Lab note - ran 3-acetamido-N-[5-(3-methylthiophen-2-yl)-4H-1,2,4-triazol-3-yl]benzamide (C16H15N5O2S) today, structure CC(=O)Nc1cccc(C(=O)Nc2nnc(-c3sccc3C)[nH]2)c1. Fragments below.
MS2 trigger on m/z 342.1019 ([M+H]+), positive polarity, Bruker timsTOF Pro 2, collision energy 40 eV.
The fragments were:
162.0553 [100] "C9H8NO2+"
134.0605 [64] "C8H8NO+"
92.0495 [16] "C6H6N+"
93.0337 [10]
106.0656 [5] "C7H8N+"
65.0387 [3]
79.0550 [2] "C6H7+"
CCS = 180.4
